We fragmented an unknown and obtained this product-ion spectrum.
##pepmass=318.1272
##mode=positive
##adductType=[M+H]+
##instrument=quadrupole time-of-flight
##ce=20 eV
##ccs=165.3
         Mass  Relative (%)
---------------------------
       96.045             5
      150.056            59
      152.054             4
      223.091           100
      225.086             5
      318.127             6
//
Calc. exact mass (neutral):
317.1198
Peak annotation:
223.091 C11H15N2OS+; 152.054 C8H10NS+; 150.056 C8H8NO2+; 96.045 C5H6NO+
Give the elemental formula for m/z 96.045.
C5H6NO+
Precursor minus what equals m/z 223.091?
C5H5NO
Deduce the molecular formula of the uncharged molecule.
C16H19N3O2S
Structure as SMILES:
O=C(CCn1ccccc1=O)N1CCCC(c2nccs2)C1
